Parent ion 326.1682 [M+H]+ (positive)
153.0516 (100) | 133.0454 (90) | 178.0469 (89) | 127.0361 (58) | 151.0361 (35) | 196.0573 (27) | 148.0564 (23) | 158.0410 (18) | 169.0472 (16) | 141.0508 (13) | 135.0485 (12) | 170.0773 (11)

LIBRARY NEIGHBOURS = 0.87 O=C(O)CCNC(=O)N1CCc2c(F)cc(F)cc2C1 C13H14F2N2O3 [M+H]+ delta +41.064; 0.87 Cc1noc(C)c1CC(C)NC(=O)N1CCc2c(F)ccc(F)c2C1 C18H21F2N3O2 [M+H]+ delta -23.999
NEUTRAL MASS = 325.1602
FORMULA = C16H21F2N3O2
PRECURSOR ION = C16H22F2N3O2+
SMILES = CCCNC(=O)CCNC(=O)N1CCc2c(F)ccc(F)c2C1
INSTRUMENT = Bruker timsTOF Pro 2
COLLISION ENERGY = 60 eV
CCS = 180.7
